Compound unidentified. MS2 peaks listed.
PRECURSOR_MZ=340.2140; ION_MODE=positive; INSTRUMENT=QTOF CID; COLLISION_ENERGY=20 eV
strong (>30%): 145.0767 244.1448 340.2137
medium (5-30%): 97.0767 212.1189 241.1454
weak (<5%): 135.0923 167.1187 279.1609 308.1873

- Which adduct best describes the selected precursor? [M+H]+
- What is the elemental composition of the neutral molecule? C19H25N5O
- SMILES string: COC1CC(c2nc(C)c(C)[nH]2)N(Cc2ccc3c(c2)ncn3C)C1
